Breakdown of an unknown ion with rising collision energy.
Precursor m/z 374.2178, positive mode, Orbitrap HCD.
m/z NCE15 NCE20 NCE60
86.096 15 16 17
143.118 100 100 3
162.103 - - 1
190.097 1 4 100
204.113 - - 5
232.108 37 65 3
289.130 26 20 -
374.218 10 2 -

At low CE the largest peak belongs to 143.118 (C7H15N2O+); by high CE, 190.097 (C10H12N3O+) is largest.
{"adduct": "[M+H]+", "fragments": "289.130 C14H17N4O3+, 232.108 C12H14N3O2+, 190.097 C10H12N3O+, 143.118 C7H15N2O+, 86.096 C5H12N+", "formula": "C19H27N5O3", "smiles": "Cc1nn(C)c2[nH]c(=O)c(CCC(=O)NCC(=O)N3CCCCC3)c(C)c12"}
